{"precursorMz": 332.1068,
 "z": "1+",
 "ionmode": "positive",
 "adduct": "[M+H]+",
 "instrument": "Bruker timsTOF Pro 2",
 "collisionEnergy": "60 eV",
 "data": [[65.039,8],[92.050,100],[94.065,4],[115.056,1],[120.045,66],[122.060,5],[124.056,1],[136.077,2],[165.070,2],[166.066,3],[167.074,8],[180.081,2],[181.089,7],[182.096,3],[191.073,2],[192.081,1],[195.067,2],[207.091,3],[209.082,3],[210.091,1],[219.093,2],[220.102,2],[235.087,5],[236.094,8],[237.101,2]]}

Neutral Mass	331.0991
Precursor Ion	C16H18N3O3S+
Fragments	236.094 C15H12N2O+, 120.045 C7H6NO+, 92.050 C6H6N+
Formula	C16H17N3O3S
Rdbe	10
Groups	amide; sulfonamide; benzene ring; pyridine
Smiles	CNS(=O)(=O)c1ccc2c(c1)N(C(=O)c1ccc(C)nc1)CC2
